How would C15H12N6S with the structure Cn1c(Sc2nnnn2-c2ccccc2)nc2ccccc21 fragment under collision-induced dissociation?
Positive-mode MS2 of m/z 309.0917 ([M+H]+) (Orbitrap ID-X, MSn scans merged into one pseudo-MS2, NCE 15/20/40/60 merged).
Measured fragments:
m/z=51.0229, I=3
m/z=65.0384, I=7
m/z=77.0385, I=8 (C6H5+)
m/z=91.0415, I=5
m/z=92.0494, I=4
m/z=95.0490, I=5
m/z=103.0415, I=5
m/z=104.0493, I=13
m/z=117.0444, I=6 (C7H5N2+)
m/z=118.0524, I=15 (C7H6N2+)
m/z=119.0603, I=15 (C7H7N2+)
m/z=129.0446, I=3 (C8H5N2+)
m/z=130.0524, I=5 (C8H6N2+)
m/z=131.0602, I=43 (C8H7N2+)
m/z=132.0680, I=4 (C8H8N2+)
m/z=163.0324, I=12 (C8H7N2S+)
m/z=164.0402, I=100 (C8H8N2S+)
